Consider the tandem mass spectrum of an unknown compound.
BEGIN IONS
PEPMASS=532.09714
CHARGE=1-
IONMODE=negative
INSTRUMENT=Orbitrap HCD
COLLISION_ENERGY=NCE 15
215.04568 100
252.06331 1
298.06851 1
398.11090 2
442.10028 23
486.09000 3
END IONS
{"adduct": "[M+HCOO]-", "fragments": "442.10028 C22H15F3N3O4-", "formula": "C23H16F3N3O6", "rdbe": "16", "groups": "carboxylic acid, benzene ring, pyrimidine, trifluoromethyl", "name": "Fulacimstat", "smiles": "Cn1c(=O)oc2cc(-n3cc(C(=O)O)c(=O)n(C4CCc5c4cccc5C(F)(F)F)c3=O)ccc21"}
